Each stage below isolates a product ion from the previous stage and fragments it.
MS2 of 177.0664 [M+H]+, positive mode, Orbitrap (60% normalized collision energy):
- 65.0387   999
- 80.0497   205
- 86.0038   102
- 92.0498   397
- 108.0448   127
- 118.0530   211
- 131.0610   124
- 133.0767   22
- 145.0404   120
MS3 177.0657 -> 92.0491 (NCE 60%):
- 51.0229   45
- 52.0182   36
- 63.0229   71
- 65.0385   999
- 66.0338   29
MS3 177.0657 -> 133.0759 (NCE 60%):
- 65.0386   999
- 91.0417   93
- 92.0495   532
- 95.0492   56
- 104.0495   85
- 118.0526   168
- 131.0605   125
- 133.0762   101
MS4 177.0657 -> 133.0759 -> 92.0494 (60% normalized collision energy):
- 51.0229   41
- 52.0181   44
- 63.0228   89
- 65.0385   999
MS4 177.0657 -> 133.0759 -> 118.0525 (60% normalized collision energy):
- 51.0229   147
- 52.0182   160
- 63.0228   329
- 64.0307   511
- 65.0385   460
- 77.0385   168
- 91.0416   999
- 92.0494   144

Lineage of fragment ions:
C9H9N2O2+ -(CO2)-> C8H9N2+ -(C2H3N)-> C6H6N+
C9H9N2O2+ -(CO2)-> C8H9N2+ -(CH3)-> C7H6N2+
Question: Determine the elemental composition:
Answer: C9H8N2O2
Question: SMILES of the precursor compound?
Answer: Cc1[nH]nc2ccc(C(=O)O)cc12
